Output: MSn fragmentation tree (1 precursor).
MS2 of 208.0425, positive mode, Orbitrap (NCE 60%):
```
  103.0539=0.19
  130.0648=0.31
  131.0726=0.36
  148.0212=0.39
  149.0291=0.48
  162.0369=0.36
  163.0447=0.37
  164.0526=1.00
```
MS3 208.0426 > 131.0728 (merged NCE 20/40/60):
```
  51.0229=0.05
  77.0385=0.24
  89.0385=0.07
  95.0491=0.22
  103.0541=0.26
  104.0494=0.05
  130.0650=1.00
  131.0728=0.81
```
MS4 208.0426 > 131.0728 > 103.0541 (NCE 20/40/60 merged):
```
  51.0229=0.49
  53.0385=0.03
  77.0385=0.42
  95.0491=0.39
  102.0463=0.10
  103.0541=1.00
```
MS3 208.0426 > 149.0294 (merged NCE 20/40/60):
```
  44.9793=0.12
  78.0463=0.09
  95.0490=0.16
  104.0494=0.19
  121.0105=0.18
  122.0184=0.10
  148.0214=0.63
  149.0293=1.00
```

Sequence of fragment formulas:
C10H10NO2S+ -(C2H3O2)-> C8H7NS+
Adduct: [M+H]+
Formula: C10H9NO2S
Smiles: Cc1ccnc2sc(C(=O)O)c(C)c12
Name: 3,4-dimethylthieno[2,3-b]pyridine-2-carboxylic acid
